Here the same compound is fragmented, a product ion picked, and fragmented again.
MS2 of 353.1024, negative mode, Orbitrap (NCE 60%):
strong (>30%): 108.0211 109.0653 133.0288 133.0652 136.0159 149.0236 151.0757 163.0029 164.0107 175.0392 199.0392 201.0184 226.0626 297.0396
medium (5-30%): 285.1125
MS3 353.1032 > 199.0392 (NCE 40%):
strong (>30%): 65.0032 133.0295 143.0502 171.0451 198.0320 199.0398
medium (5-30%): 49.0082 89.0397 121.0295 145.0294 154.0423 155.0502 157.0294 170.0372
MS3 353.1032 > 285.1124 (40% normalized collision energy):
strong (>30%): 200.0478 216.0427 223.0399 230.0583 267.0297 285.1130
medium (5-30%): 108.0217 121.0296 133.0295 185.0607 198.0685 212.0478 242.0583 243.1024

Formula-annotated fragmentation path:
C20H17O6- -(C8H10O3)-> C12H7O3-
ADDUCT	[M-H]-
FORMULA	C20H18O6
CLASS	Phenylpropanoids and polyketides > Isoflavonoids
NP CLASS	Shikimates and Phenylpropanoids / Isoflavonoids / Isoflavones
SMILES	CC(C)=CCc1c(O)cc(O)c2c(=O)c(-c3ccc(O)cc3O)coc12
NAME	2,3-Dehydrokievitone
